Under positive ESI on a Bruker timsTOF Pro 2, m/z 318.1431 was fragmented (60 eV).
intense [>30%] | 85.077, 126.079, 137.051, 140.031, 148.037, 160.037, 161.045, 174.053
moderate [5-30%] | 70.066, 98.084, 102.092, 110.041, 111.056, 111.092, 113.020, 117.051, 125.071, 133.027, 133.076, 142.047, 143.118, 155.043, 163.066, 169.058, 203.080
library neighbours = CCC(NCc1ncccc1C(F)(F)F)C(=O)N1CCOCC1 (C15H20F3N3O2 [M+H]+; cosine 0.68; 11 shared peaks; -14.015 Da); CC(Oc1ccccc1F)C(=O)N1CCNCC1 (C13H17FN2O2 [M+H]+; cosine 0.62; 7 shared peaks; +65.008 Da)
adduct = [M+H]+
candidate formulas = C14H18F3N3O2 (+2.2 ppm), C16H19N3O4 (-5.5 ppm), C11H25ClFN3O2S (+5.7 ppm), C11H19N5O6 (+7.2 ppm); 40 CHNOPSFCl formulas within 10 ppm
formula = C14H18F3N3O2
precursor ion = C14H19F3N3O2+
fragments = 174.053 C8H7F3N+, 161.045 C7H6F3N+, 160.037 C7H5F3N+, 148.037 C6H5F3N+, 140.031 C7H4F2N+, 137.051 C7H6FN2+, 126.079 C6H10N2O+, 85.077 C4H9N2+
smiles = COCCN1CCN(Cc2ncccc2C(F)(F)F)CC1=O
name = 1-(2-methoxyethyl)-4-{[3-(trifluoromethyl)pyridin-2-yl]methyl}piperazin-2-one
